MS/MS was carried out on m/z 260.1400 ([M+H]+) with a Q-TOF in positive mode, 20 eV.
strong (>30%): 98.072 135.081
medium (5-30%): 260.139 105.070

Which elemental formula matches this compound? C14H17N3O2. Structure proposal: n1c(NC(=O)Cc2cc(C)ccc2OC)ccn1C.
